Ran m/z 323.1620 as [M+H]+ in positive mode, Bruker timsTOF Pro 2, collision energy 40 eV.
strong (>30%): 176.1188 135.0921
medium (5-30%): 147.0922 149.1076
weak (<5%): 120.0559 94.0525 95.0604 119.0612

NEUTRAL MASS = 322.1542
CANDIDATE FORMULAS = C14H27O6P (+0.6 ppm), C17H18N6O (+1.6 ppm), C15H28FO2PS (+4.8 ppm), C8H21F3N6O4 (-9.0 ppm); 40 CHNOPSFCl formulas within 10 ppm
FORMULA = C17H18N6O
FRAGMENTS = 176.1188 C10H14N3+, 149.1076 C9H13N2+, 147.0922 C9H11N2+, 135.0921 C8H11N2+
GROUPS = tertiary amine; pyridine; imidazole
SMILES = c1ccc(-c2noc(CN3CCc4c(ncn4C4CC4)C3)n2)nc1
